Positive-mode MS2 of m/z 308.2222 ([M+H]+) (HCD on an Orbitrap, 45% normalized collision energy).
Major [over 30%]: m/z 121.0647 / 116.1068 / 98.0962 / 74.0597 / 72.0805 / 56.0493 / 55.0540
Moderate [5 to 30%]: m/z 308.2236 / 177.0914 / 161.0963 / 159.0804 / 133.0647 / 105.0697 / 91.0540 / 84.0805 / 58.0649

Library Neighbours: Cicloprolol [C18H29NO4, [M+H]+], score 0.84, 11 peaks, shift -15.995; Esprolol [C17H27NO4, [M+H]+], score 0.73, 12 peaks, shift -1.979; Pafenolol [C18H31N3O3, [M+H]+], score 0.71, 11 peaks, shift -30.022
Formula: C18H29NO3
Precursor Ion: C18H30NO3+
Fragments: 133.0647 C9H9O+, 121.0647 C8H9O+, 116.1068 C6H14NO+, 98.0962 C6H12N+, 74.0597 C3H8NO+, 72.0805 C4H10N+, 56.0493 C3H6N+, 55.0540 C4H7+
Class: Tyrosols and derivatives
Groups: alcohol, secondary amine, benzene ring
Smiles: c1cc(CCOCC2CC2)ccc1OCC(O)CNC(C)C
Name: Levobetaxolol
